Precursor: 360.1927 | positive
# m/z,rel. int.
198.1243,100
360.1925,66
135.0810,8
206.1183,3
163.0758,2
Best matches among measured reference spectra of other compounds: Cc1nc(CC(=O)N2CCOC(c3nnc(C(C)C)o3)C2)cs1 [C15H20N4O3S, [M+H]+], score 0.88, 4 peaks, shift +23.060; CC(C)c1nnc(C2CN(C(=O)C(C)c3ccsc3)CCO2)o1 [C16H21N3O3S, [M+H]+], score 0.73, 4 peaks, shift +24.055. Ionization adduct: [M+H]+. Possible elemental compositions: C16H32ClF2NOS (-1.9 ppm), C19H25N3O4 (+2.6 ppm), C11H29N5O6S (+4.4 ppm), C15H31ClFNO5 (-5.7 ppm), C10H24F3N9S (+7.5 ppm); 48 CHNOPSFCl formulas within 10 ppm. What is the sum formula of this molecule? C19H25N3O4. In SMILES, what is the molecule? COc1cc(CC(=O)N2CCOC(c3nnc(C(C)C)o3)C2)ccc1C. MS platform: Bruker timsTOF Pro 2. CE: 20 eV. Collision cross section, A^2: 180.8.
